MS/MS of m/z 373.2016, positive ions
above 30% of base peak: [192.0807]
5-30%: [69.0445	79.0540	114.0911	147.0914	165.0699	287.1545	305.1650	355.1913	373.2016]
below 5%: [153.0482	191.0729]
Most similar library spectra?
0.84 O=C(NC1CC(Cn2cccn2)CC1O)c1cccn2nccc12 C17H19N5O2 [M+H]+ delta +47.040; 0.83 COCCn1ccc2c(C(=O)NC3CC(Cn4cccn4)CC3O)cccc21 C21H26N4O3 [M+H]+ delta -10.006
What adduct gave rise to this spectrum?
[M+H]+
Deduce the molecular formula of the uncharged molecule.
C23H24N4O
Fragment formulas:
355.1913 C23H23N4+, 305.1650 C20H21N2O+, 287.1545 C20H19N2+, 192.0807 C14H10N+, 165.0699 C13H9+, 147.0914 C9H11N2+, 79.0540 C6H7+, 69.0445 C3H5N2+
Which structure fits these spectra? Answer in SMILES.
N#Cc1ccccc1-c1ccc(CNC2CC(Cn3cccn3)CC2O)cc1
MS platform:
Orbitrap ID-X
CE:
merged NCE 20/30/60
